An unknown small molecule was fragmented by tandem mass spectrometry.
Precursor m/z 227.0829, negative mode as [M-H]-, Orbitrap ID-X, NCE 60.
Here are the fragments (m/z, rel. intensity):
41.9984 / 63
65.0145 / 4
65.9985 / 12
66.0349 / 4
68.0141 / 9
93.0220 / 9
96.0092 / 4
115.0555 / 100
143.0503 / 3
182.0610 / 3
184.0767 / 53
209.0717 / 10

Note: [M-H]- assumed; M = 227.0829 + 1.0073 = 228.0902 Da.
5 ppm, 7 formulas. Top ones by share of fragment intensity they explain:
C5H14ClFN6O +0.1 ppm, 90%
C13H12N2O2 +1.3 ppm, 100%
C6H12N8S -1.7 ppm, 3%
C7H18Cl2N4 -3.0 ppm, 7%
C10H13FN2O3 -3.7 ppm, 75%
Fragment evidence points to C13H12N2O2; deviation +1.3 ppm, 9 rings plus double bonds.
Observed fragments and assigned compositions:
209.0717 C13H9N2O-, loss of water (H2O)
184.0767 C12H10NO-, loss of isocyanic acid (CHNO)
182.0610 C12H8NO-, loss of formamide (or NH3 + CO) (CH3NO)
93.0220 C5H3NO-, loss of C8H8NO
66.0349 C4H4N-, loss of C9H7NO2
41.9984 CNO-, loss of C12H11NO; cyanate
Fragment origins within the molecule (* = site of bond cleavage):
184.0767 *c1c[nH]c(Cc2ccccc2)cc1=O
182.0610 *c1c[nH]c(Cc2ccccc2)cc1=O
93.0220 *c1cc(=O)c(*)c[nH]1
To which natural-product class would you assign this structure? Alkaloids > Nicotinic acid alkaloids > Pyridine alkaloids
Detected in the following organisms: Aspergillus niger
Conclusion: Aspernigrin A, C13H12N2O2, c1ccc(Cc2cc(=O)c(C(N)=O)c[nH]2)cc1.
